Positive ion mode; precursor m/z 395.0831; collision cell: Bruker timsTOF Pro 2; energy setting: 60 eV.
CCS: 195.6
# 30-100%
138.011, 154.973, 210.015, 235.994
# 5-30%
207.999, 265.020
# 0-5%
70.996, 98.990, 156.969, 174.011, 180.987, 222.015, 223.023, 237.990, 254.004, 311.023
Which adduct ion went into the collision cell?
[M+H]+
What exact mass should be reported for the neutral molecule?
394.0754
Any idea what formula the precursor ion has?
C18H20ClN2O4S+
Product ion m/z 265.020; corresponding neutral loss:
C6H10O3
What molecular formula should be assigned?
C18H19ClN2O4S
Total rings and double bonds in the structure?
10
Contained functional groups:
carboxylic acid; amide; benzene ring; thiazole; aryl chloride
What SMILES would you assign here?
Cc1nc(-c2cccc(Cl)c2)sc1C(=O)N(CC(=O)O)C1CCOCC1
State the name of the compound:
2-{1-[2-(3-chlorophenyl)-4-methyl-1,3-thiazol-5-yl]-N-(oxan-4-yl)formamido}acetic acid
